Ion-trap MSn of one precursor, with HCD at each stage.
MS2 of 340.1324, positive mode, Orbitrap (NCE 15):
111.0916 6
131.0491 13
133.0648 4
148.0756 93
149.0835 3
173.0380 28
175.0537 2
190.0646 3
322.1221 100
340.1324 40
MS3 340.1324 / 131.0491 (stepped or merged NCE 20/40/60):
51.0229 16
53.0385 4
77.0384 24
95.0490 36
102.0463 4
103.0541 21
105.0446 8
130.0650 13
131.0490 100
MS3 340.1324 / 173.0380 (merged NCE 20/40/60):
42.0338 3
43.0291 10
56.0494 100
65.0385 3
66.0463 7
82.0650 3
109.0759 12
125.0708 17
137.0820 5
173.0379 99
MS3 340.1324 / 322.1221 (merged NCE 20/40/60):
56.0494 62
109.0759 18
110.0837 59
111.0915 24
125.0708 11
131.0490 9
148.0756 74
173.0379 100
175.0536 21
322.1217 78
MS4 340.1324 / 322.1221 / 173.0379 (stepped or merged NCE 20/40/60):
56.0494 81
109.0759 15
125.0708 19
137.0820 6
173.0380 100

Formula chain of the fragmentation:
C15H22N3O4S+, minus C6H15N3O3S gives C9H7O+
C15H22N3O4S+, minus C9H13NO2 gives C6H9N2O2S+
C15H22N3O4S+, minus H2O gives C15H20N3O3S+, minus C9H11NO gives C6H9N2O2S+
- Adduct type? [M+H]+
- Give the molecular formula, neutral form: C15H21N3O4S
- Structure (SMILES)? Cc1nn(C)c(C)c1S(=O)(=O)NCC1(O)CCCc2occc21
